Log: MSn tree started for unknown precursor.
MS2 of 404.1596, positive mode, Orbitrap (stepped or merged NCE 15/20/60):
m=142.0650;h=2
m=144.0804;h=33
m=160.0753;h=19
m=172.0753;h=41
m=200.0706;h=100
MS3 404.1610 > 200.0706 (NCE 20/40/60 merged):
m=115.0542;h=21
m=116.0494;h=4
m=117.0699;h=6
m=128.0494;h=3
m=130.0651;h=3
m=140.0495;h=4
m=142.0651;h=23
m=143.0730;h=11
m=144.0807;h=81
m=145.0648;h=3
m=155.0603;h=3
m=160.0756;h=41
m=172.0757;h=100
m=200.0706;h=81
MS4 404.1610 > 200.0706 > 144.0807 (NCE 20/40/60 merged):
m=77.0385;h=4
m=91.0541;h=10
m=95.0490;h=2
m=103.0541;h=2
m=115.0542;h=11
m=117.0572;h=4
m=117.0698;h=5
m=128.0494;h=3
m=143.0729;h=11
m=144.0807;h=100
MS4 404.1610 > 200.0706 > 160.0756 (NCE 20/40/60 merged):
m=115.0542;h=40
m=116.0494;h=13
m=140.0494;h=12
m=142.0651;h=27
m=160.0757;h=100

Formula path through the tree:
C23H22N3O4+ -(C11H12N2O2)-> C12H10NO2+ -(C2O2)-> C10H10N+
C23H22N3O4+ -(C11H12N2O2)-> C12H10NO2+ -(C2O)-> C10H10NO+
1. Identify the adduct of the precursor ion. [M+H]+
2. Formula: C23H21N3O4
3. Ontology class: Organic acids and derivatives > Carboxylic acids and derivatives
4. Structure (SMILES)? Cc1cc(=O)n(CC(=O)NC(Cc2c[nH]c3ccccc23)C(=O)O)c2ccccc12
